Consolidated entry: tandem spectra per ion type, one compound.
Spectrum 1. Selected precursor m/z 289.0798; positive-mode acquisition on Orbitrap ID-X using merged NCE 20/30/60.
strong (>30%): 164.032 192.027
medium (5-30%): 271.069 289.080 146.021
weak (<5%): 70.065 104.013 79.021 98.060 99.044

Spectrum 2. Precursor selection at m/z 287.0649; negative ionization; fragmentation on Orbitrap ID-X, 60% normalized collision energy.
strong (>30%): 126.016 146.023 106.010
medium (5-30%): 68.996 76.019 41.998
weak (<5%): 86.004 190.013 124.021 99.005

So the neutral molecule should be 288.0725 from 289.0798 as [M+H]+, 288.0722 from 287.0649 as [M-H]-.
{"formula": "C12H11F3N2O3", "fragments": "from the [M+H]+ precursor, 271.069 C12H10F3N2O2+, 146.021 C6H3F3N+", "smiles": "O=C(O)C1CCN(C(=O)c2ccc(C(F)(F)F)cn2)C1"}
